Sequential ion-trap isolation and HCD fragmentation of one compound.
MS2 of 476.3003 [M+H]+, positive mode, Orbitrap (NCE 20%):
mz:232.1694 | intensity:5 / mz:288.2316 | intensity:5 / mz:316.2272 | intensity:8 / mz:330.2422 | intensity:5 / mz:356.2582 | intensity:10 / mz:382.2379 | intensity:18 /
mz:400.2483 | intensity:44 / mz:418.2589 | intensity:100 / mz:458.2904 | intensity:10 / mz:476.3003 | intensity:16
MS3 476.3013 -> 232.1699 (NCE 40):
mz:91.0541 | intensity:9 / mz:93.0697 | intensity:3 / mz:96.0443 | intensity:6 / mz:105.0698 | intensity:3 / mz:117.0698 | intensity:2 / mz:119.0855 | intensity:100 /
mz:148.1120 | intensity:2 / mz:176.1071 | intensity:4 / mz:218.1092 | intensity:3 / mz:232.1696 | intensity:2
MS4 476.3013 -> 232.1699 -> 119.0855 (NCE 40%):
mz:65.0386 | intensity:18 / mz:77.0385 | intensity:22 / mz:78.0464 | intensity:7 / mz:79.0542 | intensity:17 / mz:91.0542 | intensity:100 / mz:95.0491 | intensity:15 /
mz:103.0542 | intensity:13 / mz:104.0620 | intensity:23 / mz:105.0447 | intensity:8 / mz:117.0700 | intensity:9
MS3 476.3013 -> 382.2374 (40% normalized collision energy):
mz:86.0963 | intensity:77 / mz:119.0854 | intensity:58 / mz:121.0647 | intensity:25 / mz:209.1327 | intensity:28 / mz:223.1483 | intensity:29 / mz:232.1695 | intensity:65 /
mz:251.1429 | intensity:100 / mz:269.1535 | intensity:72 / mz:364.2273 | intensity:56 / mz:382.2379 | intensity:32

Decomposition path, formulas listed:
C27H42NO6+ -(C3H10O3)-> C24H32NO3+
Q: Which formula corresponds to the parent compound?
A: C27H41NO6
Q: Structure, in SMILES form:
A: CC1=CC2C=C(C)C(C)C3C(CC(C)C)NC(=O)C23OC(=O)CC2OC(C)(C)OC2C(O)CC1
